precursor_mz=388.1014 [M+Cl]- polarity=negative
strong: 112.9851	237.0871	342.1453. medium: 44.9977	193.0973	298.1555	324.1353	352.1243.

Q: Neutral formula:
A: C15H20FN5O2S
Q: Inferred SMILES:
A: CC(C)NS(=O)(=O)N1CCN(c2ncnc3c(F)cccc23)CC1
Q: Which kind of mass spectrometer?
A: Orbitrap ID-X
Q: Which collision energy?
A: NCE 15%
